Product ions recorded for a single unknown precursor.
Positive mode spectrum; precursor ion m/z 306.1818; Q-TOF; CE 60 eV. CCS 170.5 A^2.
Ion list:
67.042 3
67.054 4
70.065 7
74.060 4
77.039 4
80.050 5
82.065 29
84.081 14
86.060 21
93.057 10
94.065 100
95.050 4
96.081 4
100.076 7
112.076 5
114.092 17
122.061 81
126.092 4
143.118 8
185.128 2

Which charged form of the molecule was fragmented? [M+H]+. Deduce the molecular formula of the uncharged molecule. C16H23N3O3. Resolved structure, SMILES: CC(=O)N1CCOC2CCN(Cc3nc(C)ccc3O)CC21. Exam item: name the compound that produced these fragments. 1-{6-[(3-hydroxy-6-methylpyridin-2-yl)methyl]-octahydro-2H-pyrido[4,3-b][1,4]oxazin-4-yl}ethan-1-one.
